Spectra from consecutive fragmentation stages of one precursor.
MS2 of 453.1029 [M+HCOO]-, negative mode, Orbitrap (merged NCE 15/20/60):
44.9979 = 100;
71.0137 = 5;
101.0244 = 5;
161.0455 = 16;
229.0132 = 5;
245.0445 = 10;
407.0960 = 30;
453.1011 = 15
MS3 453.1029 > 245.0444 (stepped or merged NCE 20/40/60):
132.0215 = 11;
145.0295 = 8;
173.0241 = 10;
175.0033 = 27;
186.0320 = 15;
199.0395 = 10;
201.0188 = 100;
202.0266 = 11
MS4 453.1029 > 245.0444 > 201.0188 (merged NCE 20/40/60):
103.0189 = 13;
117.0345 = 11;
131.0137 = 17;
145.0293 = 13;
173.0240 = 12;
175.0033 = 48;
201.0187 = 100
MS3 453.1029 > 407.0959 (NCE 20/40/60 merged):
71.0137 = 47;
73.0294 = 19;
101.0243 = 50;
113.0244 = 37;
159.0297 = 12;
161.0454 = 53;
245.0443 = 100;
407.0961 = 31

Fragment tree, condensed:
C20H21O12- -(C7H12O7)-> C13H9O5- -(C2H4O)-> C11H5O4-
C20H21O12- -(CH2O2)-> C19H19O10-
Which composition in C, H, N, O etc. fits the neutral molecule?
C19H20O10
How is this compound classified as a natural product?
Polyketides > Chromanes > Chromones
Compound:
Khelloside
Which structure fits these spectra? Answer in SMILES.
COc1c2ccoc2cc2oc(COC3OC(CO)C(O)C(O)C3O)cc(=O)c12
